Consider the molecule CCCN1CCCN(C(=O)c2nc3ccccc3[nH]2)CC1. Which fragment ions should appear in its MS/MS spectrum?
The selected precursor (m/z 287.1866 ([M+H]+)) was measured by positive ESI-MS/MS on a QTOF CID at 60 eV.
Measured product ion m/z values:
90.0346/43, 92.0502/6 (C6H6N+), 117.0454/50 (C7H5N2+), 119.0611/9 (C7H7N2+), 131.0614/5, 144.0567/4 (C8H6N3+), 145.0404/100 (C8H5N2O+), 145.0767/5
